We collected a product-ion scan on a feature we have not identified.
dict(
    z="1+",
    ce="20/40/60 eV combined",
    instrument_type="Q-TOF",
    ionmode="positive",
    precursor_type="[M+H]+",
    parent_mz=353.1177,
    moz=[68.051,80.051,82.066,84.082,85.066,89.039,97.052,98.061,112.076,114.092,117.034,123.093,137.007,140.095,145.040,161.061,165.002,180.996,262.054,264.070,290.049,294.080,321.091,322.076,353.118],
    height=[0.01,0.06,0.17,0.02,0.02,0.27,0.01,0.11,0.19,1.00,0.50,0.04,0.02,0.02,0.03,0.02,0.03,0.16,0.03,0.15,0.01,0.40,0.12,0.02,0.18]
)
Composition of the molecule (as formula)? C16H20N2O5S. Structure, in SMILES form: CNC(=O)C1(COC)CCCN1S(=O)(=O)c1cccc2ccoc12. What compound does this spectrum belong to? 1-(1-benzofuran-7-sulfonyl)-2-(methoxymethyl)-N-methylpyrrolidine-2-carboxamide.
